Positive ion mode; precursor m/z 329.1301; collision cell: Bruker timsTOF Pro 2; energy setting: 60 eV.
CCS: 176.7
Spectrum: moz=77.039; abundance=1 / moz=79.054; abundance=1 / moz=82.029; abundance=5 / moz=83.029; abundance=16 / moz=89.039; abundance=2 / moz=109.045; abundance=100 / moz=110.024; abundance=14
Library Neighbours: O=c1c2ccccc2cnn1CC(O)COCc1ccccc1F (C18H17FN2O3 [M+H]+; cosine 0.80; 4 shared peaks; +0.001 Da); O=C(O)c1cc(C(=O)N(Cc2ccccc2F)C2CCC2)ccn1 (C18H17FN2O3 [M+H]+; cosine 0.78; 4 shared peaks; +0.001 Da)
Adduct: [M+H]+
Formula: C18H17FN2O3
Diagnostic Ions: 109.045 = fluorobenzyl
Rdbe: 11
Smiles: O=C(CN1C(=O)C2C3C=CC(C3)C2C1=O)NCc1cccc(F)c1
